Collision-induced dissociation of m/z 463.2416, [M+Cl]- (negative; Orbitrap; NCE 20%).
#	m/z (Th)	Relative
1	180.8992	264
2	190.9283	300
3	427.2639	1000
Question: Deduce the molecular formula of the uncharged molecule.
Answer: C23H36N6S
Question: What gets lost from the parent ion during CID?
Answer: ClH (hydrogen chloride) to 427.2639
Question: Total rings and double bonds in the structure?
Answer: 9
Question: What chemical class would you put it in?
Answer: Piperazines
Question: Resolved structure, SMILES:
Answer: CCN(CC)CCNC(=S)Nc1ccc2nc(N3CCN(CC)CC3)cc(C)c2c1
Question: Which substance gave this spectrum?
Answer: D-I03
